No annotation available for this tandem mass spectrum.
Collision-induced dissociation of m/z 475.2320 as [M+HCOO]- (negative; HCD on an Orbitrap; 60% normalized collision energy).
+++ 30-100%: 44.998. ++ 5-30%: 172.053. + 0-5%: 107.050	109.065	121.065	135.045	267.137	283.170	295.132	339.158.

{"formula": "C25H34O6", "smiles": "CCCC1OC2CC3C4CCC5=CC(=O)C=CC5(C)C4C(O)CC3(C)C2(C(=O)CO)O1", "name": "budesonide"}
